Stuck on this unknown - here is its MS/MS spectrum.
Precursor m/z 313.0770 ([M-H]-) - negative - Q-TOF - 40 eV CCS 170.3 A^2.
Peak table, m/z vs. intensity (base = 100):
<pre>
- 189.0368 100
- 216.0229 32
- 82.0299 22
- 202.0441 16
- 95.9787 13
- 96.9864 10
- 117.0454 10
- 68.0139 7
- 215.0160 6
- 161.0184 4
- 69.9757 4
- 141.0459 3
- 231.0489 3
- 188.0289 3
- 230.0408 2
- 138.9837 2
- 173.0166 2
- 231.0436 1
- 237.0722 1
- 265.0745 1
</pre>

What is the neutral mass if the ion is [M-H]-? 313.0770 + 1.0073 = 314.0843 Da.
Candidates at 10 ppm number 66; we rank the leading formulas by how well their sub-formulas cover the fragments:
C15H14N4O2S +1.7 ppm, 100%
C13H19N2O3PS -3.6 ppm, 100%
C10H15ClN8S +4.4 ppm, 100%
C12H15FN4O3S -2.0 ppm, 97%
Fragments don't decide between C15H14N4O2S and C10H15ClN8S here. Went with C15H14N4O2S (+1.7 ppm, RDBE 11).
Sub-formulas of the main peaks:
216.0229 C10H6N3OS-, loss of C5H7NO
202.0441 C10H8N3S-, loss of C5H5NO2
141.0459 C9H5N2-, loss of C6H8N2O2S
82.0299 C4H4NO-, loss of C11H9N3OS
68.0139 C3H2NO-, loss of C12H11N3OS
For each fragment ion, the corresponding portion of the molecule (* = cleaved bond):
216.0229 *Sc1cnn(-c2ccccc2)c1NC(*)=O
202.0441 *Nc1c(SC)cnn1-c1ccccc1
141.0459 *c1cnn(-c2ccccc2)c1*
82.0299 *Cc1ccon1
Structure: CSc1cnn(-c2ccccc2)c1NC(=O)Cc1ccon1 (C15H14N4O2S).
